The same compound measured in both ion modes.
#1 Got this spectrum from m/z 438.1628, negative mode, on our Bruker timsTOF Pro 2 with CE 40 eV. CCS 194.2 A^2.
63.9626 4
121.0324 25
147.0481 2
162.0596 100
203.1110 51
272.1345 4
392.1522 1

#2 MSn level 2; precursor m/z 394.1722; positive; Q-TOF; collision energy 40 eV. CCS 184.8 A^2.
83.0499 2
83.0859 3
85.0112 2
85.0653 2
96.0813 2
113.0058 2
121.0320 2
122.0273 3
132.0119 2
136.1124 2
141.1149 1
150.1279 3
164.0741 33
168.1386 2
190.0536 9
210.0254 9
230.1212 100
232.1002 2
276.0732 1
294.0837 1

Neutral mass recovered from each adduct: 393.1646 from 438.1628 as [M+HCOO]-; 393.1649 from 394.1722 as [M+H]+.
Neutral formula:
C17H31NO5S2
Which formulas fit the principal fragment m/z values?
from the [M+H]+ precursor, 230.1212 C11H20NO2S+, 210.0254 C6H12NO3S2+, 190.0536 C7H12NO3S+, 164.0741 C6H14NO2S+, 150.1279 C10H16N+
Enter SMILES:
C1CCC(S(=O)(=O)C(C(=O)N2CCC(C)S(=O)(=O)CC2)C(C)C)CC1
Best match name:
4-[2-(cyclohexanesulfonyl)-3-methylbutanoyl]-7-methyl-1lambda6,4-thiazepane-1,1-dione
